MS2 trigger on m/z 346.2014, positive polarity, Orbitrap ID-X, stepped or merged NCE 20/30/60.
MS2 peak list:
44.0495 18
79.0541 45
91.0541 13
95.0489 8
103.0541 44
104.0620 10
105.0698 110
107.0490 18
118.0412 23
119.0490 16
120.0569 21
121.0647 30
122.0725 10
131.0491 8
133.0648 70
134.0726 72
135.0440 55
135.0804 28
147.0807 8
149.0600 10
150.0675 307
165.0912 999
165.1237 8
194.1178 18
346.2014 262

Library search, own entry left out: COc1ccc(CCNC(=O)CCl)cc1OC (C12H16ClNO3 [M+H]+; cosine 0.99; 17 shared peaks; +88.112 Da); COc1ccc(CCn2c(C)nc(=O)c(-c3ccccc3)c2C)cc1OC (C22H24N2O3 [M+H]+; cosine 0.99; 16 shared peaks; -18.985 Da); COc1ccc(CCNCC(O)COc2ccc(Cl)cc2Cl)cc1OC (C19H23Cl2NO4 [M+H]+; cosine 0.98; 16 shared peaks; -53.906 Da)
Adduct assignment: [M+H]+
Empirical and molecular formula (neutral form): C20H27NO4
Which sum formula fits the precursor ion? C20H28NO4+
Q: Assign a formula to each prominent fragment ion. 165.0912 C10H13O2+; 150.0675 C9H10O2+; 105.0698 C8H9+
Q: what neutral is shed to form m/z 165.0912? C10H15NO2
Name: Bevantolol
What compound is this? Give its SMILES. COc1ccc(CCNCC(O)COc2cccc(C)c2)cc1OC
